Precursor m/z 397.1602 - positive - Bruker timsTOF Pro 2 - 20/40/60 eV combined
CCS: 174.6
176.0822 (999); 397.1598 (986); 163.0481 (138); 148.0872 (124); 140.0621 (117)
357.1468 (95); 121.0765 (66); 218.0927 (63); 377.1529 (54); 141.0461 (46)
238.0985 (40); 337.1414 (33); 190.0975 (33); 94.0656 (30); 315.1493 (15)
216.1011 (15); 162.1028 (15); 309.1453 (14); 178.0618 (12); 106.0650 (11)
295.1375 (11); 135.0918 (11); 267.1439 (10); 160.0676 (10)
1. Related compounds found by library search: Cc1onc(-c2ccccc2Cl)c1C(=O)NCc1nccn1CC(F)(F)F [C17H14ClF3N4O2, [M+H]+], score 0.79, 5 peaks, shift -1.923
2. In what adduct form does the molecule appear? [M+H]+
3. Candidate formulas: C13H25ClN6O6 (+1.3 ppm), C17H19F3N6O2 (+1.9 ppm), C22H24N2O3S (+5.5 ppm), C15H28N2O8S (-9.4 ppm); 132 CHNOPSFCl formulas within 10 ppm
4. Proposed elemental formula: C17H19F3N6O2
5. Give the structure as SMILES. C(NC(=O)CCc1c(C)nc2cc(O)nn2c1C)c1c(C(F)(F)F)cnn1C
